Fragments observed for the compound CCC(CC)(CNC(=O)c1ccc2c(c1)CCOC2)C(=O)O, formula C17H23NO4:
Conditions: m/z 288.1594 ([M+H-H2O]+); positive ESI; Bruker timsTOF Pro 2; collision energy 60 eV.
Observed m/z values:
#mass|height
161.060|21
136.088|5
133.065|47
105.070|28
103.055|100
79.054|20
77.039|37
Ion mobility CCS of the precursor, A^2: 170.9
